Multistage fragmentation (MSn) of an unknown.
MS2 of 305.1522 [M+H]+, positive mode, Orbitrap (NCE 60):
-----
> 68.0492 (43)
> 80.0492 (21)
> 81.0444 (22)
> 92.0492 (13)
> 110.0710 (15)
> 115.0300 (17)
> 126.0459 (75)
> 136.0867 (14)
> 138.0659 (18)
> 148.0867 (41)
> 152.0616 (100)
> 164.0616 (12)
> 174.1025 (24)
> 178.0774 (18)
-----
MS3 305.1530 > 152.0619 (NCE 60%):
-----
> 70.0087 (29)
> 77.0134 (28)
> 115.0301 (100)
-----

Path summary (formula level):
C14H18FN6O+ -(C7H11N3O)-> C7H7FN3+
Candidate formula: C14H17FN6O. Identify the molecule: N-{[(2R,5S)-5-(3-cyclopropyl-1H-1,2,4-triazol-5-yl)oxolan-2-yl]methyl}-5-fluoropyrimidin-2-amine. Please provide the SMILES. Fc1cnc(NCC2CCC(c3nc(C4CC4)n[nH]3)O2)nc1.
